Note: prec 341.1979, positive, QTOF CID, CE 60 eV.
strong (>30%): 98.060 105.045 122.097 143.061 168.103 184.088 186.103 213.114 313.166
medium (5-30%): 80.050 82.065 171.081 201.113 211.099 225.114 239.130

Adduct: [M+H]+
Neutral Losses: C2H4 (ethylene) to 313.166
Formula: C19H24N4O2
Rdbe: 10
Groups: ester; aniline nitrogen; pyridine; piperidine; pyrimidine
Name: ethyl 1-[5,6-dimethyl-2-(pyridin-3-yl)pyrimidin-4-yl]piperidine-4-carboxylate
Smiles: CCOC(=O)C1CCN(c2nc(-c3cccnc3)nc(C)c2C)CC1
